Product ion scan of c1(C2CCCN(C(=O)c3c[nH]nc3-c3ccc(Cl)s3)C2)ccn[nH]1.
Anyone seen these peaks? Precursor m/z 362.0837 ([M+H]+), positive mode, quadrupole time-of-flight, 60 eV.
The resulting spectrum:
70.065; 103 / 81.045; 315 / 83.061; 304 / 123.092; 496 / 128.957; 166 / 135.092; 300 / 150.103; 155 / 152.119; 745 / 154.972; 261 / 155.968; 858 / 167.967; 115 / 174.997; 390 / 176.004; 166 / 182.978; 100 / 183.962; 938 / 210.973; 1000
